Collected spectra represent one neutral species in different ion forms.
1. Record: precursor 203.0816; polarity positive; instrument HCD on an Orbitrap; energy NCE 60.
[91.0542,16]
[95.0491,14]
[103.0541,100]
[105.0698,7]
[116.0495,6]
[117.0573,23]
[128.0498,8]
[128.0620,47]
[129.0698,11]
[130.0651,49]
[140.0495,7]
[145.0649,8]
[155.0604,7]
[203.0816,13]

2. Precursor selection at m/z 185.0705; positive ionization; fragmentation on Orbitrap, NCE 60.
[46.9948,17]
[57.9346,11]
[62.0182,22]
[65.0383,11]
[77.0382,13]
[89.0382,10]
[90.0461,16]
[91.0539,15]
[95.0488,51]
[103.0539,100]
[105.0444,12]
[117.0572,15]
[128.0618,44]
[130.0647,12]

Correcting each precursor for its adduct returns 202.0743 from 203.0816 as [M+H]+, 202.0738 from 185.0705 as [M+H-H2O]+.
1. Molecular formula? C11H10N2O2
2. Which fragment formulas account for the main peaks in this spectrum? from the [M+H-H2O]+ precursor, 91.0539 C7H7+; 90.0461 C7H6+; 89.0382 C7H5+; 77.0382 C6H5+
3. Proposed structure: Cc1ccccc1-c1cc(C(=O)O)[nH]n1
